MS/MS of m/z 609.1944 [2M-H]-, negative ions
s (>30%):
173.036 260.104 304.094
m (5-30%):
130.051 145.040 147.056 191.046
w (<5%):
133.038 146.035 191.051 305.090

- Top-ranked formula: C14H15N3O5
- Suggested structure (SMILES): O=C(O)C1COCCN1C(=O)Cn1c(=O)[nH]c2ccccc21
- Instrument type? Bruker timsTOF Pro 2
- Energy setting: stepped 20/40/60 eV
- Collision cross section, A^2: 225.8
